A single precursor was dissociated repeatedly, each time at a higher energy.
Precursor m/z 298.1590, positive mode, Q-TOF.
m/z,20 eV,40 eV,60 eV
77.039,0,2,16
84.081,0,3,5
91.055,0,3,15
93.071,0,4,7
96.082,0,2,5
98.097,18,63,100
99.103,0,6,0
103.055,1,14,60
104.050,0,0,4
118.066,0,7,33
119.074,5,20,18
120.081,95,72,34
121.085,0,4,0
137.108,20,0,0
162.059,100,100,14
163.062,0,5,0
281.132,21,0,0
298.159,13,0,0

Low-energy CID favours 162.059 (C6H12NO2S+), whereas high-energy CID favours 98.097 (C6H12N+).
PRECURSOR_TYPE: [M+H]+. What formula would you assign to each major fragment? 281.132 C14H21N2O2S+, 162.059 C6H12NO2S+, 137.108 C8H13N2+, 120.081 C8H10N+, 119.074 C8H9N+, 118.066 C8H8N+, 103.055 C8H7+, 98.097 C6H12N+. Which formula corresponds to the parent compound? C14H23N3O2S. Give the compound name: N-(2-amino-2-phenylethyl)-1-(piperidin-4-yl)methanesulfonamide. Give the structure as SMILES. NC(CNS(=O)(=O)CC1CCNCC1)c1ccccc1.
